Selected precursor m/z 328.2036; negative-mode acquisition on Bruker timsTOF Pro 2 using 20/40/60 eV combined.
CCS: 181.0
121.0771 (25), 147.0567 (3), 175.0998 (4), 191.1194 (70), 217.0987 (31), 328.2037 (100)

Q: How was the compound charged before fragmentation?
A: [M-H]-
Q: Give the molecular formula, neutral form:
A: C19H27N3O2
Q: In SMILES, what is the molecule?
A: CC(C)C(=O)Nc1cccc(CNC(=O)NCC2CC=CCC2)c1
Q: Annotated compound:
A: N-{3-[({[(cyclohex-3-en-1-yl)methyl]carbamoyl}amino)methyl]phenyl}-2-methylpropanamide
